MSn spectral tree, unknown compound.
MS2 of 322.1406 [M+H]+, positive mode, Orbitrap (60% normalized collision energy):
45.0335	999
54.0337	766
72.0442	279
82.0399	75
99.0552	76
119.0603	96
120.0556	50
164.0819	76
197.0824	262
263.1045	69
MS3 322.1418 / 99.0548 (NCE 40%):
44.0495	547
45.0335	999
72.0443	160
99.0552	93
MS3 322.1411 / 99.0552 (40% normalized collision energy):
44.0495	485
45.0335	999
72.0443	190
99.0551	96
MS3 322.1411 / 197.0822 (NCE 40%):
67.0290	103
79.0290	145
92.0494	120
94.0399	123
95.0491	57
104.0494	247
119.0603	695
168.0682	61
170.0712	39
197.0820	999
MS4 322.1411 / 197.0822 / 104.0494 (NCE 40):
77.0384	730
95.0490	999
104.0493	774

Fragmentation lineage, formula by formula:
C16H16N7O+, minus C5H7N3O gives C11H9N4+
formula	C16H15N7O
smiles	OCCn1cc(Nc2ccc3nnc(-c4ccccc4)n3n2)cn1
